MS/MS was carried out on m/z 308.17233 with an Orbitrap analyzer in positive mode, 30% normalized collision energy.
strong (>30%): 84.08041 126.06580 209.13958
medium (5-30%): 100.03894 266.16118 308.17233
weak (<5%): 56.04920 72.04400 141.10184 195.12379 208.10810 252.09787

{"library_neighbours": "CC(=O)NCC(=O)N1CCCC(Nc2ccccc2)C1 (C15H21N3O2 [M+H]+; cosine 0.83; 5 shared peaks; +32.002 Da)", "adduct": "[M+H]+", "neutral_mass": "307.1644", "candidate_formulas": "C11H22FN5O4 (-1.7 ppm), C14H21N5O3 (+2.0 ppm), C12H26N3O4P (-3.4 ppm), C13H26ClN3O3 (-4.0 ppm), C9H22ClN9O (+4.8 ppm); 7 CHNOPSFCl formulas within 5 ppm", "formula": "C14H21N5O3", "fragments": "266.16118 C12H20N5O2+, 209.13958 C10H17N4O+, 195.12379 C9H15N4O+, 126.06580 C5H8N3O+, 100.03894 C4H6NO2+, 84.08041 C5H10N+, 72.04400 C3H6NO+, 56.04920 C3H6N+", "smiles": "COc1nccnc1NC1CCN(C(=O)CNC(C)=O)CC1", "name": "N-(2-{4-[(3-METHOXYPYRAZIN-2-YL)AMINO]PIPERIDIN-1-YL}-2-OXOETHYL)ACETAMIDE"}
